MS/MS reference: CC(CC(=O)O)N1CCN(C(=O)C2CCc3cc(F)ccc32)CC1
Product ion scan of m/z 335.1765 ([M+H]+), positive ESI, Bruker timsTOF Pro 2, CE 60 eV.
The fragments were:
short [<5%]: [84.081 [C5H10N+]]
medium [5-30%]: [133.046 [C9H6F+] / 109.045 [C7H6F+] / 113.108 [C6H13N2+]]
tall [>30%]: [135.061 [C9H8F+] / 115.055 [C9H7+]]
